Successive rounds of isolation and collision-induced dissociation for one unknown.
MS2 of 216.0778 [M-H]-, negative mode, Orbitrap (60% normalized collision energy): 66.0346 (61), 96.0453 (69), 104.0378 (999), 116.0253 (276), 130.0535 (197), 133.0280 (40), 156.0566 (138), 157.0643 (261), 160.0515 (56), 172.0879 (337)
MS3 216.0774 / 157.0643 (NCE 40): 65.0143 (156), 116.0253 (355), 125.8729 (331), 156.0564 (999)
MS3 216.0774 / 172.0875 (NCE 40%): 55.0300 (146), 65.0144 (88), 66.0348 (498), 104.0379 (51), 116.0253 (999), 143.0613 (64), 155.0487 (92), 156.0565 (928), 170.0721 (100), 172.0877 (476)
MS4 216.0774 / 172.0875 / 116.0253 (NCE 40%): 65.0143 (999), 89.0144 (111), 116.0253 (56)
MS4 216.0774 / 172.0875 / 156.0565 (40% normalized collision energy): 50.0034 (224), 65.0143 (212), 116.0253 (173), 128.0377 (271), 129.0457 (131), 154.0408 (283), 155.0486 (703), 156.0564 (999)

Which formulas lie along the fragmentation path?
C11H10N3O2-, minus C2H3O2 gives C9H7N3-
C11H10N3O2-, minus CO2 gives C10H10N3-, minus C4H8 gives C6H2N3-
C11H10N3O2-, minus CO2 gives C10H10N3-, minus CH4 gives C9H6N3-
Anyone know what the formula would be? C11H11N3O2. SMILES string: n1c(C2CC2)cc(C(=O)O)c2cnn(C)c12. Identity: 6-cyclopropyl-1-methyl-1H-pyrazolo[3,4-b]pyridine-4-carboxylic acid.
